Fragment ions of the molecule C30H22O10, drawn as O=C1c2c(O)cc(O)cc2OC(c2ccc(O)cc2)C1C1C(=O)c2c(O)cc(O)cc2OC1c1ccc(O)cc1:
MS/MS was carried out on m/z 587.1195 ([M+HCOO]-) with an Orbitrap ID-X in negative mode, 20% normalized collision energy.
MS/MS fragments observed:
+++, over 30%: [541.112 / 415.080 / 125.024]
++, 5 to 30%: [447.069 / 435.070 / 311.054 / 309.039 / 229.050 / 151.003]
+, up to 5%: [389.101 / 371.091 / 269.044]
